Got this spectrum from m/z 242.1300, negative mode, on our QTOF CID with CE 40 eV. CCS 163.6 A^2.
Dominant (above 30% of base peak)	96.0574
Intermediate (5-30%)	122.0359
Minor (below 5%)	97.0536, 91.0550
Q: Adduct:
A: [M-H]-
Q: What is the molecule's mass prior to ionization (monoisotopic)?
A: 243.1372
Q: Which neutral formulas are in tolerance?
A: C14H17N3O (+0.5 ppm), C6H19ClFN7 (-0.7 ppm), C11H18FN3O2 (-4.2 ppm), C7H14FN9 (+6.8 ppm), C8H19F2N3O3 (-8.9 ppm); 8 CHNOPSFCl formulas within 10 ppm
Q: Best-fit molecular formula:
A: C14H17N3O
Q: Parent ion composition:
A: C14H16N3O-
Q: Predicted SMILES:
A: Cc1cc(NC(=O)CCCc2ccccc2)[nH]n1
